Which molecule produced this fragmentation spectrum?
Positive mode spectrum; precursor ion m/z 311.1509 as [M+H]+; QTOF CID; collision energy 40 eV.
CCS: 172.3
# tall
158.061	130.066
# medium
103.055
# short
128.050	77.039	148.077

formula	C17H18N4O2
smiles	Cc1nc(C2(NC(=O)c3cccc4c3ccn4C)CCC2)no1
